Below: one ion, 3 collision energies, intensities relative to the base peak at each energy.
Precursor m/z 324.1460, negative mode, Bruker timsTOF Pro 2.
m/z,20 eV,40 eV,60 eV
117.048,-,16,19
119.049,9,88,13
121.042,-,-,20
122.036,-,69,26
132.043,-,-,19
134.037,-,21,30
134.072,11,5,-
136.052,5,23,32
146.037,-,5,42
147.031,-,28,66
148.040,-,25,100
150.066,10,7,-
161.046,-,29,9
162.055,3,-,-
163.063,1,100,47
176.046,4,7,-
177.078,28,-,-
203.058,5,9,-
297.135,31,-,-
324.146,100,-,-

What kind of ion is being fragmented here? [M-H]-
For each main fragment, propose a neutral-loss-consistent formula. 177.078 C8H9N4O-; 163.063 C7H7N4O-; 161.046 C7H5N4O-; 147.031 C6H3N4O-; 146.037 C7H4N3O-; 136.052 C6H6N3O-; 134.037 C6H4N3O-; 122.036 C5H4N3O-
Molecular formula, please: C17H19N5O2
Compound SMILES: Cc1cccc(NC(=O)CN(C)c2ncnc3onc(C)c23)c1C
Which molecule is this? N-(2,3-dimethylphenyl)-2-[methyl({3-methyl-[1,2]oxazolo[5,4-d]pyrimidin-4-yl})amino]acetamide
